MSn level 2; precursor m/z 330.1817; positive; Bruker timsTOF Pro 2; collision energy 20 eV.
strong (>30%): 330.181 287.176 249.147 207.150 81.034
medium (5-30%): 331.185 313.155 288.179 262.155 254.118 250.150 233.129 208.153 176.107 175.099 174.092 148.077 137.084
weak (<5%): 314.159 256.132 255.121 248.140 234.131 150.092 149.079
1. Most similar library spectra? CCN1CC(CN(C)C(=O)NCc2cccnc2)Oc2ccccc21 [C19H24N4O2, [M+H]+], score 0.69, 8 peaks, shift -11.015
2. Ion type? [M+H]+
3. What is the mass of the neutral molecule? 329.1739
4. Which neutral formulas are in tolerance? C18H23N3O3 (+1.5 ppm), C11H28FN5OS2 (+7.6 ppm), C13H21F2N7O (-9.5 ppm); 35 CHNOPSFCl formulas within 10 ppm
5. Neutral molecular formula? C18H23N3O3
6. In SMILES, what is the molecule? CCN1CC(CN(C)C(=O)NCc2ccco2)Oc2ccccc21
